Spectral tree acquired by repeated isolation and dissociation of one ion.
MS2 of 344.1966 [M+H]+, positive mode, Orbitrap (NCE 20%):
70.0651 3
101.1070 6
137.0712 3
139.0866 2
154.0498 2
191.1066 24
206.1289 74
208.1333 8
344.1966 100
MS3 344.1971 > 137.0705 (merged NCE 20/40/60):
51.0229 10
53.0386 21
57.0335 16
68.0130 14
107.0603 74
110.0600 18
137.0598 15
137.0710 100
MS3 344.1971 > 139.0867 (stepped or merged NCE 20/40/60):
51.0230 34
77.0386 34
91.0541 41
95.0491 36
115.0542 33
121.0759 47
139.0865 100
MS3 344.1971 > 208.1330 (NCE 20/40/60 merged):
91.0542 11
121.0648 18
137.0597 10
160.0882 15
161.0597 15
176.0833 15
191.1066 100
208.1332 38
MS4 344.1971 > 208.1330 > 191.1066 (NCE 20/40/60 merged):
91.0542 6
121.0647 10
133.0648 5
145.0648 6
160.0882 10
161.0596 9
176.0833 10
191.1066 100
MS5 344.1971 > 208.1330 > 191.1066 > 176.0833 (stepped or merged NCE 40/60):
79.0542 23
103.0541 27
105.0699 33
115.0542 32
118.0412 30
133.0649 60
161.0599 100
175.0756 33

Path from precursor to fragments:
C19H26N3O3+ -(C12H17NO2)-> C7H9N2O+
C19H26N3O3+ -(C12H15NO2)-> C7H11N2O+
C19H26N3O3+ -(C7H8N2O)-> C12H18NO2+ -(H3N)-> C12H15O2+ -(CH3)-> C11H12O2+
Formula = C19H25N3O3
Smiles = COc1ccc(C2CCCN2Cc2n[nH]c3c2COCC3)c(OC)c1
